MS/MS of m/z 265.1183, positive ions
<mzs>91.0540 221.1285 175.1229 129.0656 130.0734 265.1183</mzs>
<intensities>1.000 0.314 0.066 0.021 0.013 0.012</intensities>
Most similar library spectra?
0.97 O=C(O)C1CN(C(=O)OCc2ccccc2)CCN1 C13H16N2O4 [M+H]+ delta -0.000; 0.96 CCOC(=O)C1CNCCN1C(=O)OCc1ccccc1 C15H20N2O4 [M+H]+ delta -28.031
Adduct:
[M+H]+
Candidate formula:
C13H16N2O4
Detected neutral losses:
CO2 (carbon dioxide) to 221.1285
Diagnostic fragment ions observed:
91.0540 = benzyl/tropylium
SMILES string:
O=C(O)C1CCCN(C(=O)OCc2ccccc2)N1
MS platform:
Orbitrap ID-X
Energy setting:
NCE 15%
